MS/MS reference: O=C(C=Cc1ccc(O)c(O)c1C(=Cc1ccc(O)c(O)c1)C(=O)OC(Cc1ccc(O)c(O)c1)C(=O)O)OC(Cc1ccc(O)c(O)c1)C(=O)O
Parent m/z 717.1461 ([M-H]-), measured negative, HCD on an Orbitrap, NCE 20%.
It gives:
mz,intensity
295.0607,10
321.0401,100
339.0508,18
519.0924,77
